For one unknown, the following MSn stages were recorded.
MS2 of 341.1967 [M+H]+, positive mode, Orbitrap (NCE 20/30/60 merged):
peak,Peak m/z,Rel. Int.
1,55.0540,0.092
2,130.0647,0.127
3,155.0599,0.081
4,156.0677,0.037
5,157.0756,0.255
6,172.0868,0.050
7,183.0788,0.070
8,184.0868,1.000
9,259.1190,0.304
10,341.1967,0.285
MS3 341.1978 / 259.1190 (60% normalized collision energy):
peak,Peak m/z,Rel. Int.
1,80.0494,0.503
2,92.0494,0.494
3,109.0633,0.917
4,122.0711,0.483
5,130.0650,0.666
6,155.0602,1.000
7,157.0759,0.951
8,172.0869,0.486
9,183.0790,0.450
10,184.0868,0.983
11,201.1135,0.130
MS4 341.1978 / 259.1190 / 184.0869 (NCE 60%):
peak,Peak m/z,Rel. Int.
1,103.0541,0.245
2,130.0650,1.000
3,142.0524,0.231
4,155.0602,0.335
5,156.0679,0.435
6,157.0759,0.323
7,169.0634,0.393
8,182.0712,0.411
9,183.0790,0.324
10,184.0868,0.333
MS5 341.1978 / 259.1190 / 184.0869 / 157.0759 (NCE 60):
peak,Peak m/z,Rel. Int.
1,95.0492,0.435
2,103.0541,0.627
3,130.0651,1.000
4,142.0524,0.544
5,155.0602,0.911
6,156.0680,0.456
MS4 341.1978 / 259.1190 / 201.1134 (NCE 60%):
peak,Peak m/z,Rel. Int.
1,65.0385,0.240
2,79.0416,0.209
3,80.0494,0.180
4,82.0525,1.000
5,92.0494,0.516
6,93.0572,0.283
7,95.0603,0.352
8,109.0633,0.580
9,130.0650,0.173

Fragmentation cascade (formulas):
C19H25N4O2+, minus C6H10 gives C13H15N4O2+, minus C2H5NO2 gives C11H10N3+, minus CHN gives C10H9N2+
C19H25N4O2+, minus C6H10 gives C13H15N4O2+, minus C2H2O2 gives C11H13N4+
FORMULA	C19H24N4O2
SMILES	O=C(COC1CCCCC1)N1CCc2[nH]cnc2C1c1cccnc1
